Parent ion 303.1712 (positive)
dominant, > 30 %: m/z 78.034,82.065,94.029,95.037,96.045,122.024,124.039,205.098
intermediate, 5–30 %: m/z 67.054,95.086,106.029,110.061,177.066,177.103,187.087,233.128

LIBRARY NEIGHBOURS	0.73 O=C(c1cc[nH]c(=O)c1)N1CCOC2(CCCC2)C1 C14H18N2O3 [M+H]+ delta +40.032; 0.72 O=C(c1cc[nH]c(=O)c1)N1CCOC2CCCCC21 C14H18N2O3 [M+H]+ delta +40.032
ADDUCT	[M+H]+
FORMULA	C17H22N2O3
FRAGMENTS	205.098 C11H13N2O2+, 122.024 C6H4NO2+, 96.045 C5H6NO+, 95.037 C5H5NO+, 82.065 C5H8N+
SMILES	c1c(C(=O)N2CCC3(CCC3)C2)ccnc1OC1CCOC1
NAME	6-[2-(oxolan-3-yloxy)pyridine-4-carbonyl]-6-azaspiro[3.4]octane
INSTRUMENT	Bruker timsTOF Pro 2
COLLISION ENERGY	60 eV
CCS	178.4
